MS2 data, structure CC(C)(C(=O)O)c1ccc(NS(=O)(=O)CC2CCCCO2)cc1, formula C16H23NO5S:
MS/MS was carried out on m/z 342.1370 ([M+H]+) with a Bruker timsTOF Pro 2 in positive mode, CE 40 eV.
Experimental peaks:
mz, intensity, assignment
94.0646, 3, C6H8N+
94.0676, 2, 
106.0664, 12, 
106.0810, 3, 
134.0968, 100, C9H12N+
179.0905, 2, 
192.1028, 7, 
232.1689, 5, 
CCS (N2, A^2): 183.3
